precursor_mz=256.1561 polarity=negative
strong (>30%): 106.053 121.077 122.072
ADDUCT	[M-H]-
FORMULA	C14H19N5
SMILES	Cc1cnc(C)c(N2CCC(c3ncc[nH]3)CC2)n1
INSTRUMENT	Orbitrap ID-X
COLLISION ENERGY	NCE 60
